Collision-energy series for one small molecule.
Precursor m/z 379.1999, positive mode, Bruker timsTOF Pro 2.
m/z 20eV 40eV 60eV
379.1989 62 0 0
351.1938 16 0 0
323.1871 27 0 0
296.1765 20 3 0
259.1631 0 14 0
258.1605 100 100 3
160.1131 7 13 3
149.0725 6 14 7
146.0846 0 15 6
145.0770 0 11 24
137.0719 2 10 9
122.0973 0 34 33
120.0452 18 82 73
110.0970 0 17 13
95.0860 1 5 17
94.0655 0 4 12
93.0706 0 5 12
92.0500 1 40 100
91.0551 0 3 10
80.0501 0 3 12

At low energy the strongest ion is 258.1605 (C15H20N3O+), but at high energy 92.0500 (C6H6N+) outgrows it.
{"adduct": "[M+H]+", "fragments": "258.1605 C15H20N3O+; 149.0725 C8H9N2O+; 146.0846 C9H10N2+; 145.0770 C9H9N2+; 122.0973 C8H12N+; 120.0452 C7H6NO+; 110.0970 C7H12N+; 95.0860 C7H11+", "formula": "C19H22N8O", "smiles": "c1(C(=O)NCC23CCCC2CN(c2ccc4nnnn4n2)C3)ccncc1C"}
